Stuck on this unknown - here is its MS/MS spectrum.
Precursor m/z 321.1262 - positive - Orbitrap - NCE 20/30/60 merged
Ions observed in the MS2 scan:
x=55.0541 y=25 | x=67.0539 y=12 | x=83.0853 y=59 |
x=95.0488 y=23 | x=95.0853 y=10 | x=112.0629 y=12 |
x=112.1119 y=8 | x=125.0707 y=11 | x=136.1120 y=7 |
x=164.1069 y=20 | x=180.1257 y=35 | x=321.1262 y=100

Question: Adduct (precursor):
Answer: [M+H]+
Question: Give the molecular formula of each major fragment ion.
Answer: 180.1257 C10H16N2O+, 83.0853 C6H11+, 55.0541 C4H7+
Question: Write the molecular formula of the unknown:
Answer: C16H20N2O3S
Question: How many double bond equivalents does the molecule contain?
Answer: 8
Question: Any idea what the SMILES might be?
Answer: Cc1c(C2CCCCC2)noc1NS(=O)(=O)c1ccccc1
